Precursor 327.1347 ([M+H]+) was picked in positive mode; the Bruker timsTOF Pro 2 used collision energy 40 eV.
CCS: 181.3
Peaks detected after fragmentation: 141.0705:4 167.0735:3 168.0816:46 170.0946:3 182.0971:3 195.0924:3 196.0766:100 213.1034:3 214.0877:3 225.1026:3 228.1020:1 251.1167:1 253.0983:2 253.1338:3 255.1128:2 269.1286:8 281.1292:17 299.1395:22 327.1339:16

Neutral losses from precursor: CO (carbon monoxide) to 299.1395, CH2O2 (formic acid (or H2O + CO)) to 281.1292. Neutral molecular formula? C18H18N2O4. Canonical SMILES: Cc1nc(-c2ccccc2)ccc1C(=O)NC1CCOC1C(=O)O. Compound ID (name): rac-(2R,3S)-3-(2-methyl-6-phenylpyridine-3-amido)oxolane-2-carboxylic acid.
